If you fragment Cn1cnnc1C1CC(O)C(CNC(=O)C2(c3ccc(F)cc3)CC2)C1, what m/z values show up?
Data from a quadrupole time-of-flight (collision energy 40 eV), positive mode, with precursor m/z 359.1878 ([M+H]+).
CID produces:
109.046:3[C7H6F+] 115.055:11 133.045:5[C9H6F+] 135.061:100[C9H8F+] 150.103:2 162.103:29 180.114:2 341.178:4[C19H22FN4O+]
Ion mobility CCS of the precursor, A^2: 188.5
